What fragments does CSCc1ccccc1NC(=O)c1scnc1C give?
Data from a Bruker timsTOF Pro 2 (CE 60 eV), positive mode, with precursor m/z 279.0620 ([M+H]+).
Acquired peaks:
major (30-100%): 77.0387 [C6H5+]; 104.0494 [C7H6N+]; 132.0448 [C8H6NO+] | moderate (5-30%): 70.9948; 78.0338; 98.0057 [C4H4NS+]; 100.0216 [C4H6NS+]; 106.0657 [C7H8N+]; 115.0543; 126.0013 [C5H4NOS+]; 127.0549; 128.0506; 128.0618; 130.0658; 143.0726; 144.0806
